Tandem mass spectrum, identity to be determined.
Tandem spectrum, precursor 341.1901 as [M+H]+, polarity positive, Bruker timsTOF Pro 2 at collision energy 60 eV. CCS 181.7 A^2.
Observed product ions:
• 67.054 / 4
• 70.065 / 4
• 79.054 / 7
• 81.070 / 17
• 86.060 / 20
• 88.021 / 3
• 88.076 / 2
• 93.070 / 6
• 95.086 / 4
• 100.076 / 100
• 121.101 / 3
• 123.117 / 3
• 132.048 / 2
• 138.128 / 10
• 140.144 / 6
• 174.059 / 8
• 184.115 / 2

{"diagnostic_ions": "100.076 = methylene-morpholinium", "formula": "C17H28N2O3S", "rdbe": "5", "smiles": "O=C(CSCC(=O)N1CCCC2CCCCC21)N1CCOCC1", "name": "1-(decahydroquinolin-1-yl)-2-{[2-(morpholin-4-yl)-2-oxoethyl]sulfanyl}ethan-1-one"}
